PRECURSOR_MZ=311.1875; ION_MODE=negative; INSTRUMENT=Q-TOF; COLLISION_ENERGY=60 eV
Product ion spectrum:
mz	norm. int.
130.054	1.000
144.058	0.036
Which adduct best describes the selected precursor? [M-H]-. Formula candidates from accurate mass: C18H24N4O (-0.8 ppm), C11H21FN10 (+4.2 ppm), C12H29ClN4O3 (+6.3 ppm), C11H29N4O4P (+6.8 ppm), C18H29FOS (+7.9 ppm); 20 CHNOPSFCl formulas within 10 ppm. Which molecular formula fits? C18H24N4O. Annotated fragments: 144.058 C8H6N3-, 130.054 C8H6N2-. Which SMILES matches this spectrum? O=C(C1CCC(NCc2ccc3cn[nH]c3c2)C1)N1CCCC1.
